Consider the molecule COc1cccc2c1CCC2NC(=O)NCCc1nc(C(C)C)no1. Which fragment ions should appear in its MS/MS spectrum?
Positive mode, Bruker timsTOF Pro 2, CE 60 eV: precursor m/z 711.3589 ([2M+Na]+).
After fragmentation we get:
Intense	147.0816, 155.0261
Moderate	125.0152, 127.0868, 179.0561, 182.0920, 191.0948
CCS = 260.0
